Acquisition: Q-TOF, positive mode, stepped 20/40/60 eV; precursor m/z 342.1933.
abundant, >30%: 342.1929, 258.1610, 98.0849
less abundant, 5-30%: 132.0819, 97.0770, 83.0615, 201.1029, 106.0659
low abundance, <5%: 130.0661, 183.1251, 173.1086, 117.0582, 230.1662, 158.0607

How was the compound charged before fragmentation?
[M+H]+
So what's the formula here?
C18H23N5O2
Suggested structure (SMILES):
Cc1nc(CN2CCN(C3CCc4ccccc4NC3=O)CC2)no1
